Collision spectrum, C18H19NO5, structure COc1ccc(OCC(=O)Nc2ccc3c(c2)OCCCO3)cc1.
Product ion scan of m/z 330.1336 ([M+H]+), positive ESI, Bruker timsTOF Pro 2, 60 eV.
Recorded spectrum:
<pre>
	77.0394 <48> "C6H5+"
	80.0511 <38> "C5H6N+"
	108.0459 <28> "C6H6NO+"
	109.0529 <92> "C6H7NO+"
	120.0451 <29> "C7H6NO+"
	135.0449 <100> "C8H7O2+"
	136.0765 <33> "C8H10NO+"
	163.0761 <32>
</pre>
Collision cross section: 185.4
